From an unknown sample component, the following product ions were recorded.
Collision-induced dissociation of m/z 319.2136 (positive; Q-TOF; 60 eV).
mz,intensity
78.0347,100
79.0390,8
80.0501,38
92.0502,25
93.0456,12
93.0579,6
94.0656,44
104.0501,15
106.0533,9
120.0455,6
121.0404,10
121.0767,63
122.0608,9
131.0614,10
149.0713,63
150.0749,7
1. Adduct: [M+H]+
2. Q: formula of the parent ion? C17H27N4O2+
3. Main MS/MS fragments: 149.0713 C8H9N2O+, 121.0767 C7H9N2+, 94.0656 C6H8N+, 80.0501 C5H6N+, 78.0347 C5H4N+
4. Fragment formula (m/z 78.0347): C5H4N+
5. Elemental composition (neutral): C17H26N4O2
6. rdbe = 7
7. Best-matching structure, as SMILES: CN(C)c1ncccc1C(=O)N1CC(CN)C2(CCOCC2)C1
